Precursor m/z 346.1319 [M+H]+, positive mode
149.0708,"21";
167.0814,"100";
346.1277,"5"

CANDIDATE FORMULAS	C18H20ClN3O2 (+0.6 ppm), C13H25F2NO3S2 (+0.7 ppm), C11H20ClN9S (-1.4 ppm), C14H21FN3O4P (-2.2 ppm); 30 CHNOPSFCl formulas within 5 ppm
FORMULA	C18H20ClN3O2
FRAGMENTS	149.0708 C8H9N2O+
SMILES	Cn1nc(C(=O)N2CCC(Oc3ccccc3Cl)C2)cc1C1CC1
INSTRUMENT	Orbitrap ID-X
COLLISION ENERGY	30% (normalized)
